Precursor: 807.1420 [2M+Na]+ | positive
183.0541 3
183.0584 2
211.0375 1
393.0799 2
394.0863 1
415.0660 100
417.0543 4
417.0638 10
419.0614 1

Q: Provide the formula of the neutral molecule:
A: C20H16N4OS2
Q: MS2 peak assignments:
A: 415.0660 C20H16N4NaOS2+, 183.0541 C11H7N2O+
Q: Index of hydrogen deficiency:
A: 15
Q: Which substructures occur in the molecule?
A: amide; benzene ring; thiophene; thiazole; pyrimidine
Q: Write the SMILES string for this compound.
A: Cc1ccc(-c2nc(NC(=O)c3ccccc3-c3cncnc3)sc2C)s1
Q: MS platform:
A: Bruker timsTOF Pro 2
Q: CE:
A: 60 eV
Q: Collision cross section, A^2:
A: 263.9
